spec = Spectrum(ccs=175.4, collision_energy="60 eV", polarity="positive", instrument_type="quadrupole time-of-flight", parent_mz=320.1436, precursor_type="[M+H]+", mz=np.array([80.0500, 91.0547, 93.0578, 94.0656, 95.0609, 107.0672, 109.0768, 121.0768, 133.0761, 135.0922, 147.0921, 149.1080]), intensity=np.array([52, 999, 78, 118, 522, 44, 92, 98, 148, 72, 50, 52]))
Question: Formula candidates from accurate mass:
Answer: C24H17N (+0.7 ppm), C8H23ClFN7OS (+1.8 ppm), C16H21N3O2S (+2.7 ppm), C10H23F2N3O4S (-4.4 ppm); 43 CHNOPSFCl formulas within 10 ppm
Question: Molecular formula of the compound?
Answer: C16H21N3O2S
Question: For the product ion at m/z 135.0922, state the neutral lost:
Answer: C8H11NO2S
Question: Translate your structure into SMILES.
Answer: Cc1ccc(S(=O)(=O)N2CCCCC2c2cc(C)n[nH]2)cc1
